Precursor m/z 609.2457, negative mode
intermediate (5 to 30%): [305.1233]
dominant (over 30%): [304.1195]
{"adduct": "[2M-H]-", "neutral_mass": "305.1263", "formula": "C16H19NO5", "instrument": "Bruker timsTOF Pro 2", "collision_energy": "20 eV", "ccs": "268.7"}
